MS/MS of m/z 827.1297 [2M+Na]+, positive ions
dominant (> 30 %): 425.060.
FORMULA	C19H18N2O4S2
INSTRUMENT	Bruker timsTOF Pro 2
COLLISION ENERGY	20/40/60 eV combined
CCS	281.8
